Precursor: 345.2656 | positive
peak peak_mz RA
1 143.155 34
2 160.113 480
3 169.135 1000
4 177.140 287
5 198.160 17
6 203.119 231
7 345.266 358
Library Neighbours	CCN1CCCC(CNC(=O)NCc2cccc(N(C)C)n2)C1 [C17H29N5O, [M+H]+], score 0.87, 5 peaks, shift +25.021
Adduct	[M+H]+
Formula	C20H32N4O
Fragments	203.119 C12H15N2O+; 177.140 C11H17N2+; 169.135 C9H17N2O+; 160.113 C11H14N+; 143.155 C8H19N2+
Smiles	CCCN1CCC(CNC(=O)NCc2ccccc2N2CCCC2)C1
Instrument	Bruker timsTOF Pro 2
Collision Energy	20 eV
Ccs	183.4
